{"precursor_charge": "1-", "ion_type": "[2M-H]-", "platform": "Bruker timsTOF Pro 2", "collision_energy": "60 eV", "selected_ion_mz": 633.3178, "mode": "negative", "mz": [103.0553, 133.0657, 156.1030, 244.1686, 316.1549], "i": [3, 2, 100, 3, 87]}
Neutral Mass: 317.1627
Formula: C18H23NO4
Name: 3-[1-(3,4-dihydro-1H-2-benzopyran-1-carbonyl)piperidin-3-yl]propanoic acid
Smiles: O=C(O)CCC1CCCN(C(=O)C2OCCc3ccccc32)C1
